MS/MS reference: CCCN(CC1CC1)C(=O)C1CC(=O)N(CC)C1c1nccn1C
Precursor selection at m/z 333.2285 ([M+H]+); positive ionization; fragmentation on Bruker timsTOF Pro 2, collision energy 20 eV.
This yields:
138.103 / 31 C7H12N3+, 140.108 / 10 C8H14NO+, 176.119 / 3 C10H14N3+, 194.130 / 2 C10H16N3O+, 206.166 / 4 C12H20N3+, 220.109 / 24 C11H14N3O2+, 222.124 / 3 C11H16N3O2+, 234.124 / 2 C12H16N3O2+, 248.176 / 5 C14H22N3O+, 251.176 / 6 C14H23N2O2+, 279.182 / 5 C14H23N4O2+, 288.171 / 8 C16H22N3O2+, 333.229 / 100 C18H29N4O2+
Ion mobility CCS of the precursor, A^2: 183.6
